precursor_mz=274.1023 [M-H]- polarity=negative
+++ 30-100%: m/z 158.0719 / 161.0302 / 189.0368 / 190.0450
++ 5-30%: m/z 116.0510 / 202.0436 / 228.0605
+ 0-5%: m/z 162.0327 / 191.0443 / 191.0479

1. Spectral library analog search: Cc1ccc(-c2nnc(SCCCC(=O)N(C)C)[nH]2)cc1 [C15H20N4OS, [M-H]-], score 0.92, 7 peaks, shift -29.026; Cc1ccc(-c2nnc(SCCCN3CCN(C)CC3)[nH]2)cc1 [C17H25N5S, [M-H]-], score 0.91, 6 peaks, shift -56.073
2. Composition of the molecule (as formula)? C14H17N3OS
3. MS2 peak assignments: 202.0436 C10H8N3S-, 190.0450 C9H8N3S-, 158.0719 C9H8N3-
4. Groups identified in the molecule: thioether, benzene ring
5. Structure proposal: c1cc(-c2nnc(SCC3CCCO3)[nH]2)ccc1C
6. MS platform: Bruker timsTOF Pro 2
7. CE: 40 eV
8. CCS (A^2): 169.8
